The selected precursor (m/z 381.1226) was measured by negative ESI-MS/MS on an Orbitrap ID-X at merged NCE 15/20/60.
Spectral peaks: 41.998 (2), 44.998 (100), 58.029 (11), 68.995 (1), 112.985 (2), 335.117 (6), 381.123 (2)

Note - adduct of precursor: [M+HCOO]-. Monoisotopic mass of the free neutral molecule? 336.1241. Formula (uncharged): C17H21ClN2O3. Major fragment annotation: 335.117 C17H20ClN2O3-; 58.029 C2H4NO-. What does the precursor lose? CH2O2 (formic acid from the adduct) to 335.117. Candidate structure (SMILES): CC(=O)NC(CC(=O)N1CCOCC12CC2)c1ccc(Cl)cc1.
